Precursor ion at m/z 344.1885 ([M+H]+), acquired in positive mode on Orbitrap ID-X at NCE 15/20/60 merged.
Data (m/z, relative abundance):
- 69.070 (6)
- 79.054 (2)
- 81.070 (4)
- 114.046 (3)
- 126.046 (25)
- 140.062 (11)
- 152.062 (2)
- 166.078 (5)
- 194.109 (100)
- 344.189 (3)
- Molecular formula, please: C18H22FN5O
- Suggested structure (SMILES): Fc1cncnc1N1CCC(COc2cc(C3CCC3)ncn2)CC1
